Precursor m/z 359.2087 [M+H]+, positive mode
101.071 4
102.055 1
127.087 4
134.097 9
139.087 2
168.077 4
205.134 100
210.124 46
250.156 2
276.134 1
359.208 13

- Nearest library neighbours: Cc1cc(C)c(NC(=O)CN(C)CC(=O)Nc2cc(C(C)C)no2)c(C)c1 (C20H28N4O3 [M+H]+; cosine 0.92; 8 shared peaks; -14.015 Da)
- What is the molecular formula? C19H26N4O3
- Peak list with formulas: 210.124 C10H16N3O2+; 205.134 C12H17N2O+; 134.097 C9H12N+
- 2D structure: Cc1cccc(NC(=O)CN(C)CC(=O)Nc2cc(C(C)C)no2)c1C
- So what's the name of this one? 2-({[(2,3-dimethylphenyl)carbamoyl]methyl}(methyl)amino)-N-[3-(propan-2-yl)-1,2-oxazol-5-yl]acetamide
- MS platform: Bruker timsTOF Pro 2
- Which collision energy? 20 eV
- CCS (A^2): 196.7
